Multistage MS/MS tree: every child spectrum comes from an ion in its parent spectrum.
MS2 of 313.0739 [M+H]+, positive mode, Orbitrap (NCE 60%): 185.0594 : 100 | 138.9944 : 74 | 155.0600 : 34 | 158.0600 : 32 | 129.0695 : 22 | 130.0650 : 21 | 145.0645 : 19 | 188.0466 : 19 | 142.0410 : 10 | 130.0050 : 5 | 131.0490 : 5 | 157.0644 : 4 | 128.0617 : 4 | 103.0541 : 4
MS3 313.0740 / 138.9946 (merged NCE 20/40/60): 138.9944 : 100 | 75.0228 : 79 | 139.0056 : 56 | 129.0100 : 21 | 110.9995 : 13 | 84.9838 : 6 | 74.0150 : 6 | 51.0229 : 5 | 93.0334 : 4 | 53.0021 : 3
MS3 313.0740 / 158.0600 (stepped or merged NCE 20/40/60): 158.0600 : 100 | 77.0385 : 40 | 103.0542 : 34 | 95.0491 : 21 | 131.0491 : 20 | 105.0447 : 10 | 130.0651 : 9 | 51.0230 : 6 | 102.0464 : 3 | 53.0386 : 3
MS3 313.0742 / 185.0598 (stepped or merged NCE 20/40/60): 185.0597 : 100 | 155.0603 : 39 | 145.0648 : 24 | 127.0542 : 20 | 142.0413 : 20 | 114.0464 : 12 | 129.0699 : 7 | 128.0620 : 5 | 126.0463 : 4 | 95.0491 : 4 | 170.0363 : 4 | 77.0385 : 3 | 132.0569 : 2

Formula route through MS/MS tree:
C17H14ClN2O2+, minus C7H6ClNO gives C10H8NO+
C17H14ClN2O2+, minus C5H5ClN2 gives C12H9O2+
Formula: C17H13ClN2O2
Smiles: COc1cc2ccccc2cc1C(=O)Nc1ccc(Cl)cn1
